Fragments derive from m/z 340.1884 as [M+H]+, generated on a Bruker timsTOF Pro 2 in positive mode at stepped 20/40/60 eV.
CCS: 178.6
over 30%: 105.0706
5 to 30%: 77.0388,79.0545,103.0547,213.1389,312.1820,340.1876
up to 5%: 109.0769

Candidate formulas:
C15H30ClNO5 (-0.4 ppm), C17H21N7O (+1.1 ppm), C21H25NO3 (-6.8 ppm), C17H26FN3OS (+9.0 ppm); 33 CHNOPSFCl formulas within 10 ppm
Empirical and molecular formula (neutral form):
C17H21N7O
Note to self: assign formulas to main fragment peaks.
213.1389 C14H17N2+, 105.0706 C8H9+, 103.0547 C8H7+, 79.0545 C6H7+, 77.0388 C6H5+
m/z 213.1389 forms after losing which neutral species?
C3H5N5O
Anyone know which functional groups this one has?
amide, benzene ring, pyrazole
Structure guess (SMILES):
Cc1ccc(Cn2nc(C)c(CCC(=O)Nc3nnn[nH]3)c2C)cc1
